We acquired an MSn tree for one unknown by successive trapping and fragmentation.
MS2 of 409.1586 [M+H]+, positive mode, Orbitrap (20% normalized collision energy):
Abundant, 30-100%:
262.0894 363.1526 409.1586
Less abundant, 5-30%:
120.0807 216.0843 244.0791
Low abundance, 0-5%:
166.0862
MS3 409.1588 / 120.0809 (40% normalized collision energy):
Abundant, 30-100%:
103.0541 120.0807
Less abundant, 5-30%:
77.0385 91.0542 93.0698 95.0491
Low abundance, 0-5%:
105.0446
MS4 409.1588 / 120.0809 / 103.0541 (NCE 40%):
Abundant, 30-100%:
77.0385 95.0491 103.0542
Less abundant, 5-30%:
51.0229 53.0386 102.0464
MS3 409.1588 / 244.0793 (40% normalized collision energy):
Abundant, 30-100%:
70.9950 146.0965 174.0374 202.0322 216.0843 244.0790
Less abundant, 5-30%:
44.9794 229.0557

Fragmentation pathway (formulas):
C23H25N2O3S+, minus C15H15NO3S gives C8H10N+, minus H3N gives C8H7+
C23H25N2O3S+, minus C9H11NO2 gives C14H14NOS+
formula: C23H24N2O3S
smiles: C(Cc1ccccc1)(NC(=O)Cc1csc(-c2ccc(C(C)C)cc2)n1)C(=O)O
